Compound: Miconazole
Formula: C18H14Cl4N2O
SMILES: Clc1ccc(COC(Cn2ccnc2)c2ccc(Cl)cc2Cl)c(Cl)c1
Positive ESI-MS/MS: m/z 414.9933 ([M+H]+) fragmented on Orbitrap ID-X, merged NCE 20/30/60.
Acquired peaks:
s 30-100%: 158.976 [C7H5Cl2+],119.085. m 5-30%: 414.994 [C18H15Cl4N2O+],69.045 [C3H5N2+],91.054 [C7H7+],135.080,107.085. w 0-5%: 227.014 [C10H9Cl2N2+].
